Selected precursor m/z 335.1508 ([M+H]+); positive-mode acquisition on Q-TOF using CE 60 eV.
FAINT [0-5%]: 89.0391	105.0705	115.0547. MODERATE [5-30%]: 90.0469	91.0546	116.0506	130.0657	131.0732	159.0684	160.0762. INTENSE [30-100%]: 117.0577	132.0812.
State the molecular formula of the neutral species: C19H18N4O2. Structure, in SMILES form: Cc1ccc(C(=O)Oc2ccc(-c3ncn(C)n3)cc2)c(C2CC2)n1. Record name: 4-(1-methyl-1H-1,2,4-triazol-3-yl)phenyl 2-cyclopropyl-6-methylpyridine-3-carboxylate.
